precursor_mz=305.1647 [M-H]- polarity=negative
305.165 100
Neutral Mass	306.1732
Candidate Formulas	C12H26N4O3S (-1.9 ppm), C10H20F2N8O (-2.7 ppm), C20H22N2O (-4.0 ppm); 9 CHNOPSFCl formulas within 5 ppm
Formula	C20H22N2O
Instrument	Orbitrap ID-X
Collision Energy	20% (normalized)
